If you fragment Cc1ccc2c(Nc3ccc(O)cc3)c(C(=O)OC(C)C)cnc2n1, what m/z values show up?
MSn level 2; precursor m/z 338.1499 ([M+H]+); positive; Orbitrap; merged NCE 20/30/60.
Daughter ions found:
105.0695;32
250.0975;114 [C15H12N3O+]
277.0849;32
278.0925;1000 [C16H12N3O2+]
296.1030;969 [C16H14N3O3+]
338.1495;360 [C19H20N3O3+]
